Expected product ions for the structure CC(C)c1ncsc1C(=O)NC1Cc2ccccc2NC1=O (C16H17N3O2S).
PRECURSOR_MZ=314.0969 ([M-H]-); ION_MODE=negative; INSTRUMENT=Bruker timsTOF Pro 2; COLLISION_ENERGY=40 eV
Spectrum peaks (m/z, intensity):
     Product m/z    abundance [%]              Ion
==================================================
          84.004                9
          99.028              100
         126.039                8          C6H8NS-
         144.046               32          C9H6NO-
         159.056               42         C9H7N2O-
         187.050               14       C10H7N2O2-
CCS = 177.9
